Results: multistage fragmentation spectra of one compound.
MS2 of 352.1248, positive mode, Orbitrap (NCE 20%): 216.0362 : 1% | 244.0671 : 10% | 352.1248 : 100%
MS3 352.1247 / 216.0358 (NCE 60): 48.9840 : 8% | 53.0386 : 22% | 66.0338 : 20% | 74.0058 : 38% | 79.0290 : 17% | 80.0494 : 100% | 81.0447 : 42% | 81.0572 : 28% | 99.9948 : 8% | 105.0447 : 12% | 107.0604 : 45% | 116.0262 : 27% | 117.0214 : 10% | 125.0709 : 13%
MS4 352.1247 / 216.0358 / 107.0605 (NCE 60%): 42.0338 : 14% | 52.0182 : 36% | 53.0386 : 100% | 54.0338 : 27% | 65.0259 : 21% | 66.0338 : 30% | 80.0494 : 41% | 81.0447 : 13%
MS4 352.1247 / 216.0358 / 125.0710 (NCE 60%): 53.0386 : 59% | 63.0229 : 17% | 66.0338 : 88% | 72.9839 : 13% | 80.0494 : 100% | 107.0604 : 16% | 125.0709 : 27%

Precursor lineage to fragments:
C17H23ClN3OS+, minus C9H12O gives C8H11ClN3S+
Which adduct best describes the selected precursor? [M+H]+. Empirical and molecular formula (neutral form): C17H22ClN3OS. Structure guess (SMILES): CCN(CC)c1nc(SC)nc(Cl)c1Cc1ccc(OC)cc1.
